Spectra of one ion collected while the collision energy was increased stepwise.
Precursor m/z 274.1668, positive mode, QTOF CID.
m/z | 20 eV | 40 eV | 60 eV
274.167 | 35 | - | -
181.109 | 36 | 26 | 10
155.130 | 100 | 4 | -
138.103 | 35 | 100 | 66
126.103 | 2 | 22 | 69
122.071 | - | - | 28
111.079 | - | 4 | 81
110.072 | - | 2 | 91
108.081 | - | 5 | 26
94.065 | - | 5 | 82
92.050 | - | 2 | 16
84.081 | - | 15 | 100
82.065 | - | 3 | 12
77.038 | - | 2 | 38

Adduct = [M+H]+
Fragments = 181.109 C8H13N4O+; 155.130 C7H15N4+; 138.103 C7H12N3+; 126.103 C6H12N3+; 122.071 C6H8N3+; 110.072 C5H8N3+; 94.065 C6H8N+; 92.050 C6H6N+
Formula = C14H19N5O
Smiles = CC(C)c1nnc(CNC(=O)Nc2ccccc2)n1C
